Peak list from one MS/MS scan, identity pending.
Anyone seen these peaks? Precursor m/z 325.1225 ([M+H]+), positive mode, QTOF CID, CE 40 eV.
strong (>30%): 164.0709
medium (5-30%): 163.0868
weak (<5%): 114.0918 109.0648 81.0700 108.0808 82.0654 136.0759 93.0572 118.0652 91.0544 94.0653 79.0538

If [M+H]+ is correct, the neutral compound is 325.1225 - 1.0073 = 324.1152 Da.
Formula: C15H20N2O4S, +2.6 ppm, RDBE 7 (one of 60 candidates at 10 ppm).
Product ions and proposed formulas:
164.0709 C9H10NO2+, loss of C6H11NO2S
163.0868 C9H11N2O+, loss of C6H10O3S
109.0648 C7H9O+, loss of C8H12N2O3S
108.0808 C7H10N+, loss of C8H11NO4S
82.0654 C5H8N+, loss of C10H13NO4S
81.0700 C6H9+, loss of C9H12N2O4S
It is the C15H20N2O4S compound drawn as CCc1nc(O)c(C(=O)N2CC(C3CS(=O)(=O)C3)C2)cc1C.
